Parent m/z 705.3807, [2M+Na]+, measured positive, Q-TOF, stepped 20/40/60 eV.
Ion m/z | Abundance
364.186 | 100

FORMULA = C17H23N7O
RDBE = 10
